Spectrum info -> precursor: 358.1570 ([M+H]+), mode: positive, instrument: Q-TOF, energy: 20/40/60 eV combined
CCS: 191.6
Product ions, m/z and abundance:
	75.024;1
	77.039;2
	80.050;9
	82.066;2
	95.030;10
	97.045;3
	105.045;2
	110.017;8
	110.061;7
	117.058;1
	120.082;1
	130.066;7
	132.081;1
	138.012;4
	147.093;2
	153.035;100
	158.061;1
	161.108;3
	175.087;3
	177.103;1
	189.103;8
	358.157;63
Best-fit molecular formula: C19H20FN3O3. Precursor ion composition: C19H21FN3O3+. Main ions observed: 153.035 C8H6FO2+; 97.045 C6H6F+; 95.030 C6H4F+. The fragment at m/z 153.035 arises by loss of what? C11H15N3O. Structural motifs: amide; lactam; methoxy; benzene ring; pyridine; aryl fluoride. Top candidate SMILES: COc1ccc(F)cc1C(=O)NCC1CC(=O)N(C)C1c1ccncc1. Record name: 5-fluoro-2-methoxy-N-{[(2R,3S)-1-methyl-5-oxo-2-(pyridin-4-yl)pyrrolidin-3-yl]methyl}benzamide.
